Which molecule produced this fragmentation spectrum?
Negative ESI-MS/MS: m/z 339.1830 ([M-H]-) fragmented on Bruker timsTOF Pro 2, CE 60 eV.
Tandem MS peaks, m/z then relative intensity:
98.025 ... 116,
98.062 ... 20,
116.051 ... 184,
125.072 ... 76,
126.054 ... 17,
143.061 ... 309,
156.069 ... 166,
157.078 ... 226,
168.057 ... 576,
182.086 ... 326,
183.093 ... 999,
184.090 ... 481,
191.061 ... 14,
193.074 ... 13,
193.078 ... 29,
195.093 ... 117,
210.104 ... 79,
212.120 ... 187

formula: C19H24N4O2
groups: amide, benzene ring, pyrrolidine, imidazole
smiles: N1(C(=O)CCC(=O)NCC)CCCC1c1nc(-c2ccccc2)c[nH]1
